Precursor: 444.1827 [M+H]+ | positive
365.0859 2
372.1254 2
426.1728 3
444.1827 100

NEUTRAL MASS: 443.1758
FORMULA: C25H22FN5O2
PRECURSOR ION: C25H23FN5O2+
FRAGMENTS: 426.1728 C25H21FN5O+
SMILES: O=C1Cc2cc(-c3c(-c4ccc(F)cc4)nn4c(N5CCC(O)CC5)nccc34)ccc2N1
INSTRUMENT: Orbitrap ID-X
COLLISION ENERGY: 20% (normalized)
